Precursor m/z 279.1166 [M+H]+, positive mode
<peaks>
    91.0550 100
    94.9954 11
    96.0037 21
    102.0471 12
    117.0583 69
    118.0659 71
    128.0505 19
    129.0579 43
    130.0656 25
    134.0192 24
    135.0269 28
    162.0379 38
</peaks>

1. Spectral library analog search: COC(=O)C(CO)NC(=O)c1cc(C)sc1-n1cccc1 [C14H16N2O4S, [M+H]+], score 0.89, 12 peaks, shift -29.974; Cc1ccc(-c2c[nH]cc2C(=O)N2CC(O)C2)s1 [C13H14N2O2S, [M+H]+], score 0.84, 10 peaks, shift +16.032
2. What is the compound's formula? C14H18N2O2S
3. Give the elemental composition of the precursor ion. C14H19N2O2S+
4. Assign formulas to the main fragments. 162.0379 C9H8NS+; 96.0037 C5H4S+; 94.9954 C5H3S+
5. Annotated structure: Cc1cc(C(=O)NC(C)CCO)c(-n2cccc2)s1
6. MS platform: Bruker timsTOF Pro 2
7. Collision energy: 60 eV
8. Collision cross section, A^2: 160.5
